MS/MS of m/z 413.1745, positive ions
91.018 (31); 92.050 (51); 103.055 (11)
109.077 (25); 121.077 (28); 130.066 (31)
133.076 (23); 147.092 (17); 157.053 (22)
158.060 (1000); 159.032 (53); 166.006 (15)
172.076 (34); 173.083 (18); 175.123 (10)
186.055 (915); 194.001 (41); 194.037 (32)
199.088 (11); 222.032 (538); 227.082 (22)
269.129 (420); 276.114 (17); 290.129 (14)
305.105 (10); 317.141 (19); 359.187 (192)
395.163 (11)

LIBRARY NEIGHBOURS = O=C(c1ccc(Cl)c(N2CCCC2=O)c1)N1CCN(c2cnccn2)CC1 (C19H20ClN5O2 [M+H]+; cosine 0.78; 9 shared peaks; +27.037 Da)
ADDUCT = [M+H]+
CANDIDATE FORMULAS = C22H25ClN4O2 (+1.5 ppm), C28H20N4 (-3.8 ppm), C15H21F5N6O2 (+6.3 ppm), C28H22F2O (+8.1 ppm), C15H29F4O6P (+8.3 ppm); 141 CHNOPSFCl formulas within 10 ppm
FORMULA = C22H25ClN4O2
FRAGMENTS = 222.032 C11H9ClNO2+; 186.055 C11H8NO2+; 158.060 C10H8NO+
SMILES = Cc1cccc(NCC2CCCN2C(=O)c2ccc(Cl)c(N3CCCC3=O)c2)n1
INSTRUMENT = Bruker timsTOF Pro 2
COLLISION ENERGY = 60 eV
CCS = 197.6
